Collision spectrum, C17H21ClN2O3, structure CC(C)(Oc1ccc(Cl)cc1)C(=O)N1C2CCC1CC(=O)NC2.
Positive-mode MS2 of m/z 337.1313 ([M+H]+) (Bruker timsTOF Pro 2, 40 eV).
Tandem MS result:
strong (>30%): 82.0655 [C5H8N+] 139.1236 [C8H15N2+] 149.1073 [C9H13N2+] 163.1237 [C10H15N2+] 167.1186 [C9H15N2O+] 191.1183 [C11H15N2O+]
medium (5-30%): 72.0814 [C4H10N+] 79.0538 [C6H7+] 80.0509 [C5H6N+] 97.0760 [C5H9N2+] 106.0650 [C7H8N+] 122.0960 [C8H12N+] 123.0927 [C7H11N2+] 124.0774 [C7H10NO+] 139.0861 [C7H11N2O+] 150.0911 [C9H12NO+] 164.1077 [C10H14NO+] 174.0946 181.1349 [C10H17N2O+] 192.1018 [C11H14NO2+]
CCS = 196.7
